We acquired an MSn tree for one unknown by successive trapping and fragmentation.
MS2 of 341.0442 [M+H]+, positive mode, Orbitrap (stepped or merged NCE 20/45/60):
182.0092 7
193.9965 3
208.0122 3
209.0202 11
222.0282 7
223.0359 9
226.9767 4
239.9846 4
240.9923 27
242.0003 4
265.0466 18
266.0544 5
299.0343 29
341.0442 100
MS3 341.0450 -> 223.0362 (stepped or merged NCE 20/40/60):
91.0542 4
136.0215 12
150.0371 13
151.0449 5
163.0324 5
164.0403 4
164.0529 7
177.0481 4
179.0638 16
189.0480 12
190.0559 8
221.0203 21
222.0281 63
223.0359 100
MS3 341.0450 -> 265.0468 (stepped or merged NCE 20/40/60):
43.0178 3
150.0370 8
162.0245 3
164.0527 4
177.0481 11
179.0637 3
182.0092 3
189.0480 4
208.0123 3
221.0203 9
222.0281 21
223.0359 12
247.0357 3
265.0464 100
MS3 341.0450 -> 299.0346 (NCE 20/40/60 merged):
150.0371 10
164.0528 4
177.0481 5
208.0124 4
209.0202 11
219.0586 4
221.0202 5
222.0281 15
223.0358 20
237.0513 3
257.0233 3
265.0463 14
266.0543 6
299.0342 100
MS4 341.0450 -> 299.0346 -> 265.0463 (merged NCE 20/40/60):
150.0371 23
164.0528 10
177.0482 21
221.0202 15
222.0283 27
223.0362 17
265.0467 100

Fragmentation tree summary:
C14H17N2O2S3+ -(C4H6O2S)-> C10H11N2S2+
C14H17N2O2S3+ -(C2H2O)-> C12H15N2OS3+ -(H2S)-> C12H13N2OS2+
Q: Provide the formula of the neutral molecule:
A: C14H16N2O2S3
Q: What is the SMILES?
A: CC(=O)CSc1nc(SCC(C)=O)c2c(C)c(C)sc2n1
Q: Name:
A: 1-({5,6-dimethyl-2-[(2-oxopropyl)sulfanyl]thieno[2,3-d]pyrimidin-4-yl}sulfanyl)acetone
